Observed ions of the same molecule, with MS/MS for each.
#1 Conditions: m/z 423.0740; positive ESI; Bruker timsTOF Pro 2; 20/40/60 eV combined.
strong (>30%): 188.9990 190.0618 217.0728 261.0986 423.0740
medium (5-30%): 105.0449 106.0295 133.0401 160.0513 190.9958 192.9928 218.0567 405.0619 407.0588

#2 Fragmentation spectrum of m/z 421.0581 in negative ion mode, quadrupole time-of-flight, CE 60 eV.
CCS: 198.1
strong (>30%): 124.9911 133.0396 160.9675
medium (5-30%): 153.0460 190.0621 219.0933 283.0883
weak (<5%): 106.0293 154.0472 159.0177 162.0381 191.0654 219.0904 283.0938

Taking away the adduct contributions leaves 422.0667 from 423.0740 as [M+H]+, 422.0654 from 421.0581 as [M-H]-.
FORMULA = C17H16Cl2N6O3
FRAGMENTS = from the [M+H]+ precursor, 405.0619 C17H15Cl2N6O2+, 261.0986 C12H13N4O3+, 190.0618 C9H8N3O2+, 188.9990 C7H7Cl2N2+, 160.0513 C8H6N3O+
SMILES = Cn1c(=O)c2ccc(C(=O)NCCNc3ncc(Cl)cc3Cl)nc2n(C)c1=O
